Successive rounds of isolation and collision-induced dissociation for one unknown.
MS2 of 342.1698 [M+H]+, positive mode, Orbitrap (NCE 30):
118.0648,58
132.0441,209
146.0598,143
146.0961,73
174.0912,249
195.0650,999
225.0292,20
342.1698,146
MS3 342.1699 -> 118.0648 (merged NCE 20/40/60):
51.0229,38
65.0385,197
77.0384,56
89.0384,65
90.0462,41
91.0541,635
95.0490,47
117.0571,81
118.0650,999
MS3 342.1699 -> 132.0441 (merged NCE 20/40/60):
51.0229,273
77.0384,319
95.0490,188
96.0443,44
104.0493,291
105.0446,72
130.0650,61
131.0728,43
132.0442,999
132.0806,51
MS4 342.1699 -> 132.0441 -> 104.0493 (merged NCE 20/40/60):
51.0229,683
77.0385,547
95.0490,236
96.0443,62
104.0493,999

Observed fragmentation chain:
C20H24NO4+ -(C12H16O4)-> C8H8N+
C20H24NO4+ -(C12H18O3)-> C8H6NO+ -(CO)-> C7H6N+
Formula:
C20H23NO4
SMILES:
COc1cc(C(=O)N2c3ccccc3CCC2C)cc(OC)c1OC
